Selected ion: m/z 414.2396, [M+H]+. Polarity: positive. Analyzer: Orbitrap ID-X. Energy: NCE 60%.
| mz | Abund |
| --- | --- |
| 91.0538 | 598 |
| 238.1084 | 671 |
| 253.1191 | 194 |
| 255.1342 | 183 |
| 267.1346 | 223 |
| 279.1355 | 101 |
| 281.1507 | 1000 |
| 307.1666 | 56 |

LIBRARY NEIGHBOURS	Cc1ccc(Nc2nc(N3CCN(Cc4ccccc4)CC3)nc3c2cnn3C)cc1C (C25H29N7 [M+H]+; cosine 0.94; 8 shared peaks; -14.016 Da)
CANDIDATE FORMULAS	C24H27N7 (-1.1 ppm), C23H31N3O4 (+2.1 ppm), C21H36FN3S2 (-2.8 ppm), C13H29F2N9O4 (+3.1 ppm), C19H35F3NO3P (+4.0 ppm); 32 CHNOPSFCl formulas within 5 ppm
FORMULA	C24H27N7
SMILES	Cc1ccc(Nc2nc(N3CCN(Cc4ccccc4)CC3)nc3c2cnn3C)cc1
